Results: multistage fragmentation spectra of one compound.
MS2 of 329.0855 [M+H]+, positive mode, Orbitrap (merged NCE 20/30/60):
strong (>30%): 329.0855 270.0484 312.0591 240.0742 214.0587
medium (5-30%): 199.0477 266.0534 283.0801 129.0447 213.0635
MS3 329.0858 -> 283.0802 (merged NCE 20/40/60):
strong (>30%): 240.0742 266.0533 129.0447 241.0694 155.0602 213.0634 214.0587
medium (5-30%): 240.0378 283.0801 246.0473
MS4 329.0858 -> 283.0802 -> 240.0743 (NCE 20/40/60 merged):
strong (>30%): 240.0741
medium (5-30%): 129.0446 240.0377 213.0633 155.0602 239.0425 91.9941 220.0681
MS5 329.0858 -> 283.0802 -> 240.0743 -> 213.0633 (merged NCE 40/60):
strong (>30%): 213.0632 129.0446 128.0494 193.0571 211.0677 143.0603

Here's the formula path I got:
C13H12F3N4O3+ -(CH2O2)-> C12H10F3N4O+ -(CHNO)-> C11H9F3N3+ -(CHN)-> C10H8F3N2+
Elemental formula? C13H11F3N4O3
Best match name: 3-carbamoyl-2-{[2-(trifluoromethyl)quinazolin-4-yl]amino}propanoic acid
Structure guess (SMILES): NC(=O)CC(Nc1nc(C(F)(F)F)nc2ccccc12)C(=O)O
